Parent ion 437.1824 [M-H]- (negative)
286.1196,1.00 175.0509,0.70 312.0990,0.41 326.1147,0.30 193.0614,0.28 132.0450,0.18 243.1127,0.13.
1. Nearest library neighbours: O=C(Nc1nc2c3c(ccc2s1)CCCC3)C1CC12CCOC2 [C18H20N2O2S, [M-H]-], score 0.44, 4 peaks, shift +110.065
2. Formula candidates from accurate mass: C18H27ClN8O3 (+0.5 ppm), C23H26N4O5 (-1.5 ppm), C17H32Cl2N6O3 (-3.7 ppm), C20H27FN4O6 (-4.1 ppm), C19H35Cl2F3O3 (-4.2 ppm); 85 CHNOPSFCl formulas within 5 ppm
3. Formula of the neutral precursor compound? C23H26N4O5
4. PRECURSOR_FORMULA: C23H25N4O5-
5. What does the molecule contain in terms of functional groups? amide; benzene ring; furan; pyrimidine
6. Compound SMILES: O=C(CCn1c(=O)c2ccccc2n(CC(=O)NC2CCCC2)c1=O)NCc1ccco1
7. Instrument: Orbitrap ID-X
8. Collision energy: NCE 30
